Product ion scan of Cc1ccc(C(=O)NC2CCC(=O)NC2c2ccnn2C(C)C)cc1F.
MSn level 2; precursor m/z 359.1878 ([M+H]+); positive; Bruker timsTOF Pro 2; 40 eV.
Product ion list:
81.0449 Th / 3 C4H5N2+
109.0450 Th / 16 C7H6F+
119.0600 Th / 3 C7H7N2+
122.0711 Th / 4 C6H8N3+
123.0919 Th / 3 C7H11N2+
136.0873 Th / 15 C7H10N3+
137.0401 Th / 100 C8H6FO+
146.0716 Th / 5 C8H8N3+
147.0552 Th / 3 C8H7N2O+
163.0980 Th / 6 C8H11N4+
164.0826 Th / 7
282.1036 Th / 2 C16H13FN3O+
Ion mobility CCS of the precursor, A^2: 190.5
